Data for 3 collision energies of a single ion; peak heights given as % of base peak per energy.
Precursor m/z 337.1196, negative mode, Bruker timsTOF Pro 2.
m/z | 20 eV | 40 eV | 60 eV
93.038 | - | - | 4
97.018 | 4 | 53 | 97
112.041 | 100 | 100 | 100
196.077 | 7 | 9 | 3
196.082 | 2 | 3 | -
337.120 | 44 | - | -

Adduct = [M-H]-
Fragments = 112.041 C5H6NO2-, 97.018 C4H3NO2-
Formula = C19H18N2O4
Smiles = Oc1ccc(-c2ccc(CNC(=O)c3cc(COC)on3)cc2)cc1
